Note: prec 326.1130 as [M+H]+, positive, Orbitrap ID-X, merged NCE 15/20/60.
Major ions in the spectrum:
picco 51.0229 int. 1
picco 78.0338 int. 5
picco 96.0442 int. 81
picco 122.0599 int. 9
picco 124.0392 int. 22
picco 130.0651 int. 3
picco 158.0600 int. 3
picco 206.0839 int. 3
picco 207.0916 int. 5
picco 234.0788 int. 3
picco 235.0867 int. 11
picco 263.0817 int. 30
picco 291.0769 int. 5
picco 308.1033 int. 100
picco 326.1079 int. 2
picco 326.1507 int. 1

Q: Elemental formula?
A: C17H15N3O4
Q: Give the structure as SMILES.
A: C(=O)(CC1(O)C(=O)N(CC(N)=O)c2ccccc21)c1ccccn1
